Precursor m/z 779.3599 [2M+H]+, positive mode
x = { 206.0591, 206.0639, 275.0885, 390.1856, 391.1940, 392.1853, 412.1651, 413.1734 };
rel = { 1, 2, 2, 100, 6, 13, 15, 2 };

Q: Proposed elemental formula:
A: C20H27N3O3S
Q: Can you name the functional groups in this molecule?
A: alcohol, methoxy, urea, benzene ring, piperidine, thiazole
Q: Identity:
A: 4-hydroxy-N-{1-[2-(4-methoxyphenyl)-4-methyl-1,3-thiazol-5-yl]ethyl}-4-methylpiperidine-1-carboxamide
Q: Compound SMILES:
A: COc1ccc(-c2nc(C)c(C(C)NC(=O)N3CCC(C)(O)CC3)s2)cc1
Q: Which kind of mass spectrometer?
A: Bruker timsTOF Pro 2
Q: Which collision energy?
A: 40 eV
Q: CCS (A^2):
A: 283.6
